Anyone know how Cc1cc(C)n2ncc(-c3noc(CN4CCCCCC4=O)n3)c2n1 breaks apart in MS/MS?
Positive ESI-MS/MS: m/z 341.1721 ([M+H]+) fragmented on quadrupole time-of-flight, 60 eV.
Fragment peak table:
**tall [>30%]** 98.097 [C6H12N+]
**medium [5-30%]** 126.092 [C7H12NO+] 134.072 [C7H8N3+] 81.070 [C6H9+]
**short [<5%]** 107.061 173.082 69.070 [C5H9+] 161.083 154.086 79.054 [C6H7+] 70.065 [C4H8N+]
